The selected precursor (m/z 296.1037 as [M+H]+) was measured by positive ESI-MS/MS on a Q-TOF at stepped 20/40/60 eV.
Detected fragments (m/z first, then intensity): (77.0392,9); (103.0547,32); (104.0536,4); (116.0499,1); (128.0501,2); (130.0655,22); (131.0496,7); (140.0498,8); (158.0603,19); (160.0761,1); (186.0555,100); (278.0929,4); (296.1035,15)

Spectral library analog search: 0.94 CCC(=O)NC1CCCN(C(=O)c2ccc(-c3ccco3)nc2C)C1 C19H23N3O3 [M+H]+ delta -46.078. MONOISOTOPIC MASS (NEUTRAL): 295.0957. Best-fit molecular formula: C16H13N3O3. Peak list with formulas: 186.0555 C11H8NO2+; 158.0603 C10H8NO+; 130.0655 C9H8N+. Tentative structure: c1cc(-c2ccco2)nc(C)c1C(=O)Nc1ncccc1O. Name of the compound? 6-(furan-2-yl)-N-(3-hydroxypyridin-2-yl)-2-methylpyridine-3-carboxamide.
